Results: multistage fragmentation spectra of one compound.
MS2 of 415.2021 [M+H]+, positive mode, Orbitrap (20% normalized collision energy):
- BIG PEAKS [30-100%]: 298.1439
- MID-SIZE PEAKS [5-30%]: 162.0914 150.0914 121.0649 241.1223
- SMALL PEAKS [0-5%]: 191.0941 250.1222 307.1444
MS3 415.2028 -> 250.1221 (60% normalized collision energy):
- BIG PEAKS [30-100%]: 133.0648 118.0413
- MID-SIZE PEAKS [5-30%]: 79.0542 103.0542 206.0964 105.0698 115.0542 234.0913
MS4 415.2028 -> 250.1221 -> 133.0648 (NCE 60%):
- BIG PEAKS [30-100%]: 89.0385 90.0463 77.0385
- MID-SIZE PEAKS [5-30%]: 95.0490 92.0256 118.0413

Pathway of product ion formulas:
C26H27N2O3+ -(C9H11NO2)-> C17H16NO+ -(C8H7N)-> C9H9O+
1. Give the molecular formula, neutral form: C26H26N2O3
2. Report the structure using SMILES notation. COc1ccc(C(CNC(=O)COc2ccccc2C)c2c[nH]c3ccccc23)cc1
